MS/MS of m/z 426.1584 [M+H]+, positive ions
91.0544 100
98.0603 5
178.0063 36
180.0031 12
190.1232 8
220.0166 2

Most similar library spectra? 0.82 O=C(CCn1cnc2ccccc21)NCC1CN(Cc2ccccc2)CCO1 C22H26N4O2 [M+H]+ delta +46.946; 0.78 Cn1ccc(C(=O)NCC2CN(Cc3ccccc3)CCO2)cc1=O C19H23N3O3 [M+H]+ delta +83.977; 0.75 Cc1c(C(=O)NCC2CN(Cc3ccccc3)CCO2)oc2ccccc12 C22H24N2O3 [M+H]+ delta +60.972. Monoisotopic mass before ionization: 425.1506. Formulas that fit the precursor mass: C23H24ClN3O3 (+1.2 ppm), C14H28F4N3O3PS (-3.3 ppm), C15H29Cl2N7OS (-4.7 ppm), C17H29ClFN3O4S (-9.4 ppm), C19H27F4NOS2 (+9.7 ppm); 171 CHNOPSFCl formulas within 10 ppm. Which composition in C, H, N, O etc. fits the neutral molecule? C23H24ClN3O3. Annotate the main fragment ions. 190.1232 C12H16NO+; 178.0063 C9H5ClNO+; 98.0603 C5H8NO+; 91.0544 C7H7+. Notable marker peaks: 91.0544 = benzyl/tropylium. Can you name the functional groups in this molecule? amide, tertiary amine, benzene ring, morpholine, aryl chloride. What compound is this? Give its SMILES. Cc1onc(-c2ccccc2Cl)c1C(=O)NCC1CN(Cc2ccccc2)CCO1. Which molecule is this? N-[(4-benzylmorpholin-2-yl)methyl]-3-(2-chlorophenyl)-5-methyl-1,2-oxazole-4-carboxamide. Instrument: Bruker timsTOF Pro 2. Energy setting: 40 eV. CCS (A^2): 196.9.
